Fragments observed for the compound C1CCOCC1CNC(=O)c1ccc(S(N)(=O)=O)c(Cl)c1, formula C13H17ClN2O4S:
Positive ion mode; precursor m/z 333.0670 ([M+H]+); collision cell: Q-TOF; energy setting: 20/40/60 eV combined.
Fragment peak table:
79.055:25[C6H7+] 81.071:45[C6H9+] 90.035:32 99.000:97 99.081:30[C6H11O+] 108.985:146[C6H2Cl+] 126.011:41[C6H5ClN+] 126.995:71 154.006:158[C7H5ClNO+] 154.991:283 172.946:43[C6H2ClO2S+] 217.968:876[C7H5ClNO3S+] 234.995:41[C7H8ClN2O3S+] 246.994:22[C8H8ClN2O3S+] 333.068:999[C13H18ClN2O4S+]
CCS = 178.2
